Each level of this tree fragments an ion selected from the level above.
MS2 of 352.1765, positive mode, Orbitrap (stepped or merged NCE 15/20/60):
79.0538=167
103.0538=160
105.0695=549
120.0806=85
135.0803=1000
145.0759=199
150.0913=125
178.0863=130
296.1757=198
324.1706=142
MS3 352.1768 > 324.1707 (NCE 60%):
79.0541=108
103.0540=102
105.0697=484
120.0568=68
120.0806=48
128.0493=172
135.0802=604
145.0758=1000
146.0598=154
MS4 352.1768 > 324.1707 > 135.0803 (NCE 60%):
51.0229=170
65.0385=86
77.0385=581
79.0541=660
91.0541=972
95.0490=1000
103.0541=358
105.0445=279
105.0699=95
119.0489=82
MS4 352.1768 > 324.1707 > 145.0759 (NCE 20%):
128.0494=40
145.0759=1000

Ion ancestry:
C19H22N5O2+ -(N2)-> C19H22N3O2+ -(C10H11N3O)-> C9H11O+
adduct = [M+H]+
formula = C19H21N5O2
smiles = n1nncn1C(Cc1ccccc1)C(=O)NCCc1ccc(OC)cc1
